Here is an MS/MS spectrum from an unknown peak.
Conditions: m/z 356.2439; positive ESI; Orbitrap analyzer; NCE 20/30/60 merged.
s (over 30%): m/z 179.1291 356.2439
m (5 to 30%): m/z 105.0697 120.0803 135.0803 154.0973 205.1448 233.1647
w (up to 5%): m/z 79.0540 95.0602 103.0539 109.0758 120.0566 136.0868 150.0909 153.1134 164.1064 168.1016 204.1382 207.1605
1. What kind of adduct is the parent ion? [M+H]+
2. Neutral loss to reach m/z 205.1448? C9H13NO
3. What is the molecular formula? C20H29N5O
4. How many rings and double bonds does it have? 9
5. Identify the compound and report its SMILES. c1cc(OC)ccc1CCN1CCN(c2nc(C)cc(N(C)C)n2)CC1
